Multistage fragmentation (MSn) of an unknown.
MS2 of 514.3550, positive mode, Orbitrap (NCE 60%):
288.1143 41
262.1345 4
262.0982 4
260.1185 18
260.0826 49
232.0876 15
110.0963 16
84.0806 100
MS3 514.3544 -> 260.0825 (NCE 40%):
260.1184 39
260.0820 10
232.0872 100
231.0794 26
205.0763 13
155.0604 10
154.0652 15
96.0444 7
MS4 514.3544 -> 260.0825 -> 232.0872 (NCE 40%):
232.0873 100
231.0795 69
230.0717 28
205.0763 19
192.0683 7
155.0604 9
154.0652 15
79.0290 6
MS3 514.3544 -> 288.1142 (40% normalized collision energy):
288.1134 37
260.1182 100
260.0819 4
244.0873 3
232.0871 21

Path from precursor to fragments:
C32H44N5O+ -(C16H34N2)-> C16H10N3O+ -(CO)-> C15H10N3+
C32H44N5O+ -(C14H30N2)-> C18H14N3O+
{"adduct": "[M+H]+", "formula": "C32H43N5O", "smiles": "CC(C)CCN(CCC(C)C)C(=O)c1ccc2nc(-c3ccc(C#N)cc3)c(CCCN3CCCC3)n2c1"}
